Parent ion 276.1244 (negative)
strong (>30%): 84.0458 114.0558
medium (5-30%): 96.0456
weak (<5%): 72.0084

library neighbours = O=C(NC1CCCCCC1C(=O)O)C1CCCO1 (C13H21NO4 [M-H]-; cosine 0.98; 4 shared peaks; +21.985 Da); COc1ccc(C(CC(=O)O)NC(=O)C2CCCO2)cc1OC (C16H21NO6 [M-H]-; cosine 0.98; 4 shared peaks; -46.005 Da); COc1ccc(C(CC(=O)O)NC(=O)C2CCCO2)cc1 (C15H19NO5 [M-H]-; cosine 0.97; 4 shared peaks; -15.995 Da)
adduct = [M-H]-
candidate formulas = C15H19NO4 (+1.0 ppm), C8H16F5N5 (-3.3 ppm), C16H20FNS (+5.9 ppm), C6H18F3N7S (+7.3 ppm), C13H16FN5O (-8.0 ppm); 15 CHNOPSFCl formulas within 10 ppm
formula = C15H19NO4
fragments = 114.0558 C5H8NO2-, 96.0456 C5H6NO-, 84.0458 C4H6NO-
smiles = CC(CNC(=O)C1CCCO1)(C(=O)O)c1ccccc1
instrument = Bruker timsTOF Pro 2
collision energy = 40 eV
ccs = 239.0
